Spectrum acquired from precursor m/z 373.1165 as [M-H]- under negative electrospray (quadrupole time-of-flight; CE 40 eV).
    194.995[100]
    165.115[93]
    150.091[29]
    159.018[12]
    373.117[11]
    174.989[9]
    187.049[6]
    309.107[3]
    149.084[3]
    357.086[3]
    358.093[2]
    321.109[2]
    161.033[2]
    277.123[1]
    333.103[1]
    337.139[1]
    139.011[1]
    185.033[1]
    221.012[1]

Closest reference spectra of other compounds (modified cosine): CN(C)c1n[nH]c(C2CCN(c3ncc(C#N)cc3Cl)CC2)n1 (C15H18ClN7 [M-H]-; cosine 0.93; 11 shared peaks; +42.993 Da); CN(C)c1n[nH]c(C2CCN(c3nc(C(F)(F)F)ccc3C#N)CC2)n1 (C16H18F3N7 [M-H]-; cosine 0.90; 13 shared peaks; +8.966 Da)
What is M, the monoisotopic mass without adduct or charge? 374.1234
Neutral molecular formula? C15H18ClF3N6
Structure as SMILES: C1(c2nc(N(C)C)n[nH]2)CCN(c2ncc(C(F)(F)F)cc2Cl)CC1
